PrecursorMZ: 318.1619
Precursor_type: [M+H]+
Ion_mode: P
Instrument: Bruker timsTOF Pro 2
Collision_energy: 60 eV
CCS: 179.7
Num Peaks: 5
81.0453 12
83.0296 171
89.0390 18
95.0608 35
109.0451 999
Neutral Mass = 317.1540
Precursor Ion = C17H21FN3O2+
Fragments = 109.0451 C7H6F+
Diagnostic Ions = 109.0451 = fluorobenzyl
Formula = C17H20FN3O2
Rdbe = 9
Groups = amide, benzene ring, imidazole, aryl fluoride
Smiles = Cc1nc(C(=O)N(Cc2ccc(F)cc2)C2CCOCC2)c[nH]1
Name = N-[(4-fluorophenyl)methyl]-2-methyl-N-(oxan-4-yl)-1H-imidazole-4-carboxamide
